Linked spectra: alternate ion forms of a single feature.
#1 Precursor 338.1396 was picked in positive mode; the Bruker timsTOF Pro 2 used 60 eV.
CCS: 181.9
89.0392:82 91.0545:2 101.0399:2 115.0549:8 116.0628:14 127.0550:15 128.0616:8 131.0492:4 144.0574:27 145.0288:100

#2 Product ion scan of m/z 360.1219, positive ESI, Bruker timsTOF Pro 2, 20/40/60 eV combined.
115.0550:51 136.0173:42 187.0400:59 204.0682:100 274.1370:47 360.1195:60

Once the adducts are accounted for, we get 337.1323 from 338.1396 as [M+H]+, 337.1327 from 360.1219 as [M+Na]+.
Q: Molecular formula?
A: C20H19NO4
Q: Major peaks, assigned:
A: from the [M+H]+ precursor, 145.0288 C9H5O2+; 144.0574 C10H8O+; 127.0550 C10H7+; 116.0628 C9H8+; 89.0392 C7H5+
Q: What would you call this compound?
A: 1-(1-benzofuran-2-carbonyl)-5-(3-methoxyphenyl)pyrrolidin-3-ol
Q: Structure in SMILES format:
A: COc1cccc(C2CC(O)CN2C(=O)c2cc3ccccc3o2)c1
